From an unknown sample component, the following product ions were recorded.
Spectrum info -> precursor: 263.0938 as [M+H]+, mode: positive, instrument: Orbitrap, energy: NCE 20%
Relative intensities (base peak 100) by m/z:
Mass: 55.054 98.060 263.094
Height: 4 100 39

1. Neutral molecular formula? C12H11FN4O2
2. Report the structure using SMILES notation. O=C(c1nnc(-c2ccc(F)cn2)o1)N1CCCC1
